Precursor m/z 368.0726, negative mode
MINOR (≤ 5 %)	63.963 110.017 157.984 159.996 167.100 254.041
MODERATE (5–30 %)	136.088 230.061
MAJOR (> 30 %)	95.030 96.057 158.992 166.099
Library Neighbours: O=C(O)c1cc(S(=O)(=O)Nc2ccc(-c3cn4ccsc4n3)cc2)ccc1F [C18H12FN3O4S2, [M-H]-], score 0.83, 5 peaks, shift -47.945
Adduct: [M-H]-
Candidate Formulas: C16H20NO5PS (-0.3 ppm), C15H16FN3O5S (+1.1 ppm), C13H18F3N3O2S2 (+1.7 ppm), C12H17F6NO3S (-9.4 ppm); 133 CHNOPSFCl formulas within 10 ppm
Formula: C15H16FN3O5S
Smiles: Cc1c(NS(=O)(=O)c2cc(F)cc(C(=O)O)c2)cnn1C1CCOC1
Name: 3-fluoro-5-{[5-methyl-1-(oxolan-3-yl)-1H-pyrazol-4-yl]sulfamoyl}benzoic acid
Instrument: Bruker timsTOF Pro 2
Collision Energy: 40 eV
Ccs: 175.7
